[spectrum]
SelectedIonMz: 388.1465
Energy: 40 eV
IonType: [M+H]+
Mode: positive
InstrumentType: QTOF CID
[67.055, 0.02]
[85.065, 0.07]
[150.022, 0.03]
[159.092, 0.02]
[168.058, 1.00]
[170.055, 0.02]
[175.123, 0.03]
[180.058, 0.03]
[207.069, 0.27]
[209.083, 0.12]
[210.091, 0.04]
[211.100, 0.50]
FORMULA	C17H26ClN3O3S
SMILES	Cc1cccc(Cl)c1N1CCN(S(=O)(=O)N(C)C2CCOCC2)CC1
